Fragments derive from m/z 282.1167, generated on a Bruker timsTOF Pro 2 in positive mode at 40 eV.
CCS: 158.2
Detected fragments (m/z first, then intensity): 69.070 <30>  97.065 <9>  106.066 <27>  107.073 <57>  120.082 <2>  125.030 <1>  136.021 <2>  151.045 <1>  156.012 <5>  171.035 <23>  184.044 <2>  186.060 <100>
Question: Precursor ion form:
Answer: [M+H]+
Question: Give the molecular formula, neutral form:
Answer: C14H19NO3S
Question: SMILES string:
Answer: S(C)(=O)(=O)c1ccccc1N(C)C(=O)C1CCCC1
Question: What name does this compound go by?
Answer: N-(2-methanesulfonylphenyl)-N-methylcyclopentanecarboxamide
